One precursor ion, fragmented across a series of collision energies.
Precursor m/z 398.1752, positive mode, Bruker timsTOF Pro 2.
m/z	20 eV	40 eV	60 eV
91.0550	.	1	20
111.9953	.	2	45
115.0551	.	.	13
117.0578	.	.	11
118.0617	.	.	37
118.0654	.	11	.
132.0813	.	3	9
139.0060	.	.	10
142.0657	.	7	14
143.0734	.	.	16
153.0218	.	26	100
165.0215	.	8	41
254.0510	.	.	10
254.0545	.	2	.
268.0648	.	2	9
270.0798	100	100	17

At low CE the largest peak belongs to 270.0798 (C15H13ClN3+); by high CE, 153.0218 (C7H6ClN2+) is largest.
{"adduct": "[M+H]+", "fragments": "270.0798 C15H13ClN3+; 254.0510 C14H9ClN3+; 165.0215 C8H6ClN2+; 153.0218 C7H6ClN2+; 143.0734 C10H9N+; 142.0657 C10H8N+; 118.0654 C8H8N+; 117.0578 C8H7N+", "formula": "C21H24ClN5O", "smiles": "CC(=O)N1CCN(Cc2ccccc2NCc2cn3cc(Cl)ccc3n2)CC1", "name": "1-[4-({2-[({6-chloroimidazo[1,2-a]pyridin-2-yl}methyl)amino]phenyl}methyl)piperazin-1-yl]ethan-1-one"}
